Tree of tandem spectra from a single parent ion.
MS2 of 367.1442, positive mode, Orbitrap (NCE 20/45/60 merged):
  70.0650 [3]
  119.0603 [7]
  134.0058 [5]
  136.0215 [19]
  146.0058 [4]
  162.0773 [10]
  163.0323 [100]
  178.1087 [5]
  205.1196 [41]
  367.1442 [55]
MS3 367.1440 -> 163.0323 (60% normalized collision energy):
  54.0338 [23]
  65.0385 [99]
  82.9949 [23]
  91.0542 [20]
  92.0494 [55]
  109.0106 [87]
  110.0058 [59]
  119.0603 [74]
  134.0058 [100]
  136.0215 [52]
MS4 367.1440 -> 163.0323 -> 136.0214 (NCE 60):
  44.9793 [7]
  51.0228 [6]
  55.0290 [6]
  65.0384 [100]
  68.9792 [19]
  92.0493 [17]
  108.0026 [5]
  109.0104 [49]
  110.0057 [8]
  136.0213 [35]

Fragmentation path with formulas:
C17H19N8S+ -(C9H12N6)-> C8H7N2S+ -(CHN)-> C7H6NS+
1. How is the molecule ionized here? [M+H]+
2. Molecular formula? C17H18N8S
3. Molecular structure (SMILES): c1csc(-c2[nH]ncc2CN2CCN(c3cnn4cnnc4c3)CC2)c1
4. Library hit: 1-{[3-(THIOPHEN-2-YL)-1H-PYRAZOL-4-YL]METHYL}-4-{[1,2,4]TRIAZOLO[4,3-B]PYRIDAZIN-7-YL}PIPERAZINE
